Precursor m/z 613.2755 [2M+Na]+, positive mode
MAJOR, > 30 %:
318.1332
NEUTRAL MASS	295.1433
FORMULA	C16H17N5O
FRAGMENTS	318.1332 C16H17N5NaO+
INSTRUMENT	Bruker timsTOF Pro 2
COLLISION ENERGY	20 eV
CCS	232.0
